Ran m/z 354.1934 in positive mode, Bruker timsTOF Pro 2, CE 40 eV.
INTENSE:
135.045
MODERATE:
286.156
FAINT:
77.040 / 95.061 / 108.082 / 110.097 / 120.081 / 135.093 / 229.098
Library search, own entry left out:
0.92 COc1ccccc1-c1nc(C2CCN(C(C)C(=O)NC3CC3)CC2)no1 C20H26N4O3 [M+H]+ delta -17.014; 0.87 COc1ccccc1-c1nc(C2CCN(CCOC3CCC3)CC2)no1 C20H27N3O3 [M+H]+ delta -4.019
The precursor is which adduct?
[M+H]+
Possible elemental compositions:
C13H29Cl2N7 (-0.1 ppm), C11H25ClFN9O (+1.9 ppm), C19H23N5O2 (+2.7 ppm), C17H33Cl2NO2 (-7.7 ppm); 33 CHNOPSFCl formulas within 10 ppm
From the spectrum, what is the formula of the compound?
C19H23N5O2
What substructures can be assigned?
methoxy, tertiary amine, benzene ring, piperidine, pyrazole
Inferred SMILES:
COc1ccccc1-c1nc(C2CCN(CCn3cccn3)CC2)no1
